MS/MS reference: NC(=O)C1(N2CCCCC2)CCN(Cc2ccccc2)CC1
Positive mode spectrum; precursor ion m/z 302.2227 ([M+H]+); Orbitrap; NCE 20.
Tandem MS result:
-----
98.0599 <35> C5H8NO+
188.1069 <5> C12H14NO+
217.1336 <100> C13H17N2O+
257.2010 <12> C17H25N2+
302.2225 <75> C18H28N3O+
-----
